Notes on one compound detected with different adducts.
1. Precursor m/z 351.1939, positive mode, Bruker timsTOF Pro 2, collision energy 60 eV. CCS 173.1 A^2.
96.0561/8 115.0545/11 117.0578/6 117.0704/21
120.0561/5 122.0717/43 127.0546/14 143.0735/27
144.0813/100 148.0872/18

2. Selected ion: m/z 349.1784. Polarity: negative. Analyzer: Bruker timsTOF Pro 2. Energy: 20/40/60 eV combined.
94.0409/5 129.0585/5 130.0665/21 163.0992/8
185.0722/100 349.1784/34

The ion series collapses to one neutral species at 350.1866 from 351.1939 as [M+H]+, 350.1857 from 349.1784 as [M-H]-.
- Which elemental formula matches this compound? C19H22N6O
- MS2 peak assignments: from the [M+H]+ precursor, 148.0872 C8H10N3+; 144.0813 C10H10N+; 143.0735 C10H9N+; 127.0546 C10H7+; 122.0717 C6H8N3+
- In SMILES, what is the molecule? C1CN(C(=O)NCCc2cc3ccccc3[nH]2)CCN1c1cccnn1
